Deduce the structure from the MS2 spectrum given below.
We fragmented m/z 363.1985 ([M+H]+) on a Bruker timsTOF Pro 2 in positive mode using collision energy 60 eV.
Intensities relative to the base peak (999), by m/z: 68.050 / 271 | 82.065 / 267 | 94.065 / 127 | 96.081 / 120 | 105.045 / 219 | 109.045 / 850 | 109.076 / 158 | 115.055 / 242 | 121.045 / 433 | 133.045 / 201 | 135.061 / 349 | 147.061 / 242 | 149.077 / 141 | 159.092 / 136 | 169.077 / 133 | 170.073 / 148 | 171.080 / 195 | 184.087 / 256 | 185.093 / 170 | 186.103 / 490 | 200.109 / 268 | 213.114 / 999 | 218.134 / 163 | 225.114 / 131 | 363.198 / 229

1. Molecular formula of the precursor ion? C22H24FN4+
2. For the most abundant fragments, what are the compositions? 213.114 C12H13N4+, 186.103 C11H12N3+, 109.045 C7H6F+
3. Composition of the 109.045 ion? C7H6F+
4. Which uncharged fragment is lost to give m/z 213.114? C10H11F
5. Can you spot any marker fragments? 109.045 = fluorobenzyl
6. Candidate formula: C22H23FN4
7. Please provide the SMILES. Cc1nc(-c2cccnc2)nc(N2CCC(c3ccc(F)cc3)CC2)c1C
8. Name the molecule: 4-[4-(4-fluorophenyl)piperidin-1-yl]-5,6-dimethyl-2-(pyridin-3-yl)pyrimidine
